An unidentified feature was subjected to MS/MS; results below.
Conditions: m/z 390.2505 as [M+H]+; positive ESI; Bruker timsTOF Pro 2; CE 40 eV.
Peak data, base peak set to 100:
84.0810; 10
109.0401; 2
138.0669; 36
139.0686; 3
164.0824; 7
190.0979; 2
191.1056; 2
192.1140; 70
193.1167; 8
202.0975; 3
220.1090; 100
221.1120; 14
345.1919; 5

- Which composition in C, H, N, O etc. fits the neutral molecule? C20H31N5O3
- Predicted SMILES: CCNC(=O)CC1CCCCN1C(=O)C1CCN(c2nccc(OC)n2)CC1
